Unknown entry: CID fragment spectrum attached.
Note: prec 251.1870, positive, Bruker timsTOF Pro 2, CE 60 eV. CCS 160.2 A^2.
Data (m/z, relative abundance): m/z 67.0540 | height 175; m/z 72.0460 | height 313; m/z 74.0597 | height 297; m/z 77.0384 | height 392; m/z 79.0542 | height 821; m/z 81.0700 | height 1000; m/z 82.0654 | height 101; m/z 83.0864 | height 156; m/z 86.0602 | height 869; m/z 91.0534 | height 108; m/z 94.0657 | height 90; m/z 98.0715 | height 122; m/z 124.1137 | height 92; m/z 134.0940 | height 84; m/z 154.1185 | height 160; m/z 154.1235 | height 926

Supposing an [M+H]+ ion, M works out to 251.1870 - 1.0073 = 250.1797 Da.
Candidates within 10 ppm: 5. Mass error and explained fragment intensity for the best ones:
C13H22N4O +1.4 ppm, 89%
C10H23FN4O2 -3.1 ppm, 25%
C11H27N2O2P -5.2 ppm, 25%
The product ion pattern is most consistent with C13H22N4O (mass error +1.4 ppm, RDBE 5).
Fragments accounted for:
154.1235 C9H16NO+, loss of C4H7N3
86.0602 C4H8NO+, loss of C9H15N3
83.0864 C6H11+, loss of C7H12N4O
81.0700 C6H9+, loss of C7H14N4O
79.0542 C6H7+, loss of C7H16N4O
77.0384 C6H5+, loss of C7H18N4O
74.0597 C3H8NO+, loss of C10H15N3
72.0460 C3H6NO+, loss of C10H17N3
67.0540 C5H7+, loss of C8H16N4O
Substructure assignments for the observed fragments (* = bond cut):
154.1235 *CN1CCOC2CCCCC21
83.0864 *C1CCCCC1*
81.0700 *C1CCCCC1*
79.0542 *C1CCCCC1*
Hence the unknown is n1nc(C)n(C)c1CN1CCOC2CCCCC21, corresponding to C13H22N4O.
